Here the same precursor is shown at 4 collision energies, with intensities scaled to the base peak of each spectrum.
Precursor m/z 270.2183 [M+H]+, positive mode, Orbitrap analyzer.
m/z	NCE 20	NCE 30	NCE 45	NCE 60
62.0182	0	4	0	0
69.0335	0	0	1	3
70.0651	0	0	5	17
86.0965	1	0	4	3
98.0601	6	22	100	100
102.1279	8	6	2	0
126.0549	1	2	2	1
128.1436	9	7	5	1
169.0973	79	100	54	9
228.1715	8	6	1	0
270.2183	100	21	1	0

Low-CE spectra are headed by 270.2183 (C14H28N3O2+); high-CE spectra are headed by 98.0601 (C5H8NO+).
Q: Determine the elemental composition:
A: C14H27N3O2
Q: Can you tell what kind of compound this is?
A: Organic acids and derivatives > Carboxylic acids and derivatives > Amino acids, peptides, and analogues
Q: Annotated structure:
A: CC(C)N(CCNC(=O)CN1CCCC1=O)C(C)C
Q: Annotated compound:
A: pramiracetam
